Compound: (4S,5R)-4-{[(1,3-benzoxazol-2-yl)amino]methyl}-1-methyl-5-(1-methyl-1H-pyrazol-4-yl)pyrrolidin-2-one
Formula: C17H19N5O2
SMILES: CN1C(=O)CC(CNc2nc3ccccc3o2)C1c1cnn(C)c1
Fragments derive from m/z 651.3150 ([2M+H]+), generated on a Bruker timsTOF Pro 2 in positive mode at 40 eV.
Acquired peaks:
masses = { 326.1611,192.1124,180.1145,295.1180,147.0553,110.0613,149.0719 };
heights = { 100,54,53,14,13,12,4 };
ion = ["C17H20N5O2+","C10H14N3O+","C9H14N3O+","C16H15N4O2+","C8H7N2O+","C6H8NO+","C8H9N2O+"]
CCS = 256.9
